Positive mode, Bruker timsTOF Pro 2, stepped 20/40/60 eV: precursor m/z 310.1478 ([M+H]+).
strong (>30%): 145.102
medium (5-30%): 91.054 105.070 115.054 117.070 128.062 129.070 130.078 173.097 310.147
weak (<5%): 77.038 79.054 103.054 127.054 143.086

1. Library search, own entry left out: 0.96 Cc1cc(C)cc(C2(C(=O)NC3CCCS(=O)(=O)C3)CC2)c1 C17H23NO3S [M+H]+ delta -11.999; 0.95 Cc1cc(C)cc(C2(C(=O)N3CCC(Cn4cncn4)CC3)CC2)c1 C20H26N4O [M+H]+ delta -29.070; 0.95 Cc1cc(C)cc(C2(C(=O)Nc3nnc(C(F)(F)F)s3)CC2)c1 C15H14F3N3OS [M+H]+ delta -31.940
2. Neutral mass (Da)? 309.1399
3. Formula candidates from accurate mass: C14H17F2N5O (+1.3 ppm), C13H24FNO4S (-1.6 ppm), C16H23NO3S (+2.1 ppm), C10H24N5O2PS (+5.5 ppm); 25 CHNOPSFCl formulas within 10 ppm
4. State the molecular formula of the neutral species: C16H23NO3S
5. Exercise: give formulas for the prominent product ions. 173.097 C12H13O+, 145.102 C11H13+, 130.078 C10H10+, 129.070 C10H9+, 105.070 C8H9+
6. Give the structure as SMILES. Cc1cc(C)cc(C2(C(=O)NCCCS(C)(=O)=O)CC2)c1
7. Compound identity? 1-(3,5-dimethylphenyl)-N-(3-methanesulfonylpropyl)cyclopropane-1-carboxamide
